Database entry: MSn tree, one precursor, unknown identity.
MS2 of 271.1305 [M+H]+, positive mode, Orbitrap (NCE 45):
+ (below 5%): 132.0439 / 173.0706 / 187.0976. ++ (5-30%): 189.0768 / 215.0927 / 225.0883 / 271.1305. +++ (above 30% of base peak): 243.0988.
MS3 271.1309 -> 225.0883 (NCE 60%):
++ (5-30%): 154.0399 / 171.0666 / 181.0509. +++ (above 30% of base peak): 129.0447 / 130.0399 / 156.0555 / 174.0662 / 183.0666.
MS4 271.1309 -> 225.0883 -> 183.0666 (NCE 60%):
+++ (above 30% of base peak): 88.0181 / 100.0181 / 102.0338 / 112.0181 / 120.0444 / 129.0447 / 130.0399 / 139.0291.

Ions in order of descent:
C13H15N6O+ -(C2H6O)-> C11H9N6+ -(CH2N2)-> C10H7N4+
{"formula": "C13H14N6O", "smiles": "c1(-c2cc3c(C)nc(N)nc3n(CC)c2=O)ccn[nH]1", "name": "voxtalisib"}
